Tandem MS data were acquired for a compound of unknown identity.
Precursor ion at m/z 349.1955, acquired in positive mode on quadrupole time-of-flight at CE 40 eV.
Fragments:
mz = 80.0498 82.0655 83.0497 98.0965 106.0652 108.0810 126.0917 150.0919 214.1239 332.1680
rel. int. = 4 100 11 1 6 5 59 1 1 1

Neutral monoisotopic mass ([M+H]+): 349.1955 - 1.0073 = 348.1882 Da
Of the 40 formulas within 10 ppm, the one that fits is C19H28N2O2S (+3.1 ppm, RDBE 7).
Formulas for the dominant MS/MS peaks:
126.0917 C7H12NO+, loss of C12H17NOS
108.0810 C7H10N+, loss of C12H19NO2S
106.0652 C7H8N+, loss of C12H21NO2S
83.0497 C5H7O+, loss of C14H22N2OS
82.0655 C5H8N+, loss of C14H21NO2S
80.0498 C5H6N+, loss of C14H23NO2S
Likely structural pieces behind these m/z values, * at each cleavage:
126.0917 *C(=O)CC1CCNCC1
108.0810 *Cc1cccc(N*)c1
106.0652 *Cc1cccc(N*)c1
83.0497 *C1CCOCC1
Everything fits O=C(CC1CCNCC1)Nc1cccc(CSC2CCOCC2)c1, a C19H28N2O2S molecule.
